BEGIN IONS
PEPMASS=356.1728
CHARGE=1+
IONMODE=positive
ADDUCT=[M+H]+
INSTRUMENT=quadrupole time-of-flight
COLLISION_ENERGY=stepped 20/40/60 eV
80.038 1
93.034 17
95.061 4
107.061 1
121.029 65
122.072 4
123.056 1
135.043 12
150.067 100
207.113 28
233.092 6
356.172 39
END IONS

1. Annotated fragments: 207.113 C11H15N2O2+; 150.067 C7H8N3O+; 121.029 C7H5O2+
2. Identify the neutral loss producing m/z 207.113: C7H7N3O
3. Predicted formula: C18H21N5O3
4. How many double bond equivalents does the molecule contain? 11
5. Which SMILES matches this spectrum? C(C)c1ncc(NC(=O)N2CCN(C(=O)c3cccc(O)c3)CC2)cn1
